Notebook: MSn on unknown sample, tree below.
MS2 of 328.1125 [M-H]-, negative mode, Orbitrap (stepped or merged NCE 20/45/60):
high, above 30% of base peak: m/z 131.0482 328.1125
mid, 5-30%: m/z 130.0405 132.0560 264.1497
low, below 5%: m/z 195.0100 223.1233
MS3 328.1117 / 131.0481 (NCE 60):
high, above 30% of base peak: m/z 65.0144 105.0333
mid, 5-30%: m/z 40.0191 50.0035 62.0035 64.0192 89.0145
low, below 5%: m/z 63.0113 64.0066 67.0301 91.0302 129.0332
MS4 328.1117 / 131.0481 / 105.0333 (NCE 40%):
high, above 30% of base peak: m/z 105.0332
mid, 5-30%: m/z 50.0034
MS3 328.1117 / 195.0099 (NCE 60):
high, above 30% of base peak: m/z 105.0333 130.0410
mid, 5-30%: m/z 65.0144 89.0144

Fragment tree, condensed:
C17H18N3O2S-, minus C10H13O2S gives C7H5N3-, minus C2H2 gives C5H3N3-
C17H18N3O2S-, minus C10H13 gives C7H5N3O2S-
Formula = C17H19N3O2S
Smiles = Cc1cc(C)c(C)c(S(=O)(=O)Nc2ccn3nccc3c2)c1C
